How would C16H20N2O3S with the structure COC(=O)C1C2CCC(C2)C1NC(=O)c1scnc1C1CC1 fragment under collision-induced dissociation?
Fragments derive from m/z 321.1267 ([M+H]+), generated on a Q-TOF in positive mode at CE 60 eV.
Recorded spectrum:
productMz = [77.040, 80.050, 87.045, 91.055, 93.034, 93.070, 97.011, 98.009, 99.027, 124.022, 126.038, 152.017];
rel = [3, 11, 6, 5, 4, 2, 100, 23, 3, 34, 3, 17];
ion = ["C6H5+", "", "C4H7O2+", "C7H7+", "C6H5O+", "C7H9+", "", "", "", "C6H6NS+", "C6H8NS+", "C7H6NOS+"]
